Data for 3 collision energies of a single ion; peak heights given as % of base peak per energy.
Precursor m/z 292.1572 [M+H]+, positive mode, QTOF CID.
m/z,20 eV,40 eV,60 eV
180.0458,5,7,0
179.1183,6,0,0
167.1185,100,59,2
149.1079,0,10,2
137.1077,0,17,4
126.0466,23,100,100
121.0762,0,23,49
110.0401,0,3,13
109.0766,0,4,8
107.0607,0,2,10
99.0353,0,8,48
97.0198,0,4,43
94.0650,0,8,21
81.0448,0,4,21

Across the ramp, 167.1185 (C9H15N2O+) is the base peak at the low end and 126.0466 (C5H5FN3+) at the high end.
Fragments: 167.1185 C9H15N2O+; 137.1077 C8H13N2+; 126.0466 C5H5FN3+; 121.0762 C7H9N2+; 99.0353 C4H4FN2+; 97.0198 C4H2FN2+; 94.0650 C6H8N+; 81.0448 C4H5N2+
Formula: C14H18FN5O
Smiles: CCn1nccc1C1OCCC1CNc1ncc(F)cn1
